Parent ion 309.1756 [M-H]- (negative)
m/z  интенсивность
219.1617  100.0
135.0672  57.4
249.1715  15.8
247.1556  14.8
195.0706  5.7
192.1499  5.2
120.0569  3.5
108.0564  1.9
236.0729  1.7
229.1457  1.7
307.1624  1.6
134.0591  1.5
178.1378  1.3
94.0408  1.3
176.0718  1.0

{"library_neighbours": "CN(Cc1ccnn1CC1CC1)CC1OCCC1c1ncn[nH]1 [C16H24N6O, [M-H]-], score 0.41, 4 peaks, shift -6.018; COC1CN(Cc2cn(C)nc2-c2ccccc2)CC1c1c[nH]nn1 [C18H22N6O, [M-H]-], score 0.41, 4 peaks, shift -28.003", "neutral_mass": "310.1827", "formula": "C15H26N4OS", "fragments": "249.1715 C13H21N4O-, 247.1556 C13H19N4O-, 219.1617 C12H19N4-, 195.0706 C8H11N4S-, 135.0672 C6H7N4-", "smiles": "n1cnc(N2CCSCC2)cc1NC(CO)CC(C)(C)C", "name": "4,4-dimethyl-2-{[6-(thiomorpholin-4-yl)pyrimidin-4-yl]amino}pentan-1-ol", "instrument": "Bruker timsTOF Pro 2", "collision_energy": "40 eV", "ccs": "182.5"}
